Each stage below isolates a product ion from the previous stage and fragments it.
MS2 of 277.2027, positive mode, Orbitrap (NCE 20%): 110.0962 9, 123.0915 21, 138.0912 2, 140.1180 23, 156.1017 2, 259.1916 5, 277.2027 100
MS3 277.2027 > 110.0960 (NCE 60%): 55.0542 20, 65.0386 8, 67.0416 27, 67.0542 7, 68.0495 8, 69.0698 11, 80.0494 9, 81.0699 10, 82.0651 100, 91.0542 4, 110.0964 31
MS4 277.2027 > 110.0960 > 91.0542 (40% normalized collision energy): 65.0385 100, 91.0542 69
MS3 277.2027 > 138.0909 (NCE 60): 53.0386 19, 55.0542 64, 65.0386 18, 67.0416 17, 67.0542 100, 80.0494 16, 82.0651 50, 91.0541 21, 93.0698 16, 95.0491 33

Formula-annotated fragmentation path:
C15H25N4O+ -(C8H13N3O)-> C7H12N+ -(H5N)-> C7H7+
C15H25N4O+ -(C7H13N3)-> C8H12NO+
- What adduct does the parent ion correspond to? [M+H]+
- Chemical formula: C15H24N4O
- Give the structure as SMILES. Cc1cc(CCNC(=O)C23CCCC2NCC3)nn1C
